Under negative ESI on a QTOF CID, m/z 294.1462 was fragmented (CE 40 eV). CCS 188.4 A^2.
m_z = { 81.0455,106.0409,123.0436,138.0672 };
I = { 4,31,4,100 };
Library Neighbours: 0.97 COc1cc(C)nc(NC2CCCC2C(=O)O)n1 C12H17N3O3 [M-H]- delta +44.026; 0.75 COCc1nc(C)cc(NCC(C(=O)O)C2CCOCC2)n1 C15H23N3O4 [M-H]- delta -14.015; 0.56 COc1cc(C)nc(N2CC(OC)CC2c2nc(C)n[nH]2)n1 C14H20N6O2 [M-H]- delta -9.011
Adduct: [M-H]-
Formula: C14H21N3O4
Fragments: 138.0672 C6H8N3O-, 123.0436 C7H7O2-, 106.0409 C5H4N3-, 81.0455 C4H5N2-
Smiles: COc1cc(C)nc(NCC(C(=O)O)C2CCOCC2)n1
